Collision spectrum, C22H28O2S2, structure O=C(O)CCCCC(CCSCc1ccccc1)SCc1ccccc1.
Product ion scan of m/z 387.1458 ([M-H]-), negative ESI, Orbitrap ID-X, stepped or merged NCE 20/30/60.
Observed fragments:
> 387.1439 33
> 263.1100 64
> 139.0761 23
> 123.0270 100
> 122.0191 7
> 59.0134 2
